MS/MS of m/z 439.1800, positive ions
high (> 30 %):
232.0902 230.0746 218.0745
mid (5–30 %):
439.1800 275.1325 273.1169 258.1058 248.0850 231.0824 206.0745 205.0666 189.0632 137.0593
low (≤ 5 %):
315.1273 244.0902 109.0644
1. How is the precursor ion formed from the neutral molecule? [M+H]+
2. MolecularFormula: C23H26N4O3S
3. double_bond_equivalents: 13
4. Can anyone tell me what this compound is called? 1-{4-[5-(4,5-DIMETHYL-1,3-THIAZOL-2-YL)PYRIDIN-2-YL]PIPERAZIN-1-YL}-2-(4-METHOXYPHENOXY)ETHAN-1-ONE
5. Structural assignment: COc1ccc(OCC(=O)N2CCN(c3ccc(-c4nc(C)c(C)s4)cn3)CC2)cc1
6. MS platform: Orbitrap ID-X
7. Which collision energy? 45% (normalized)
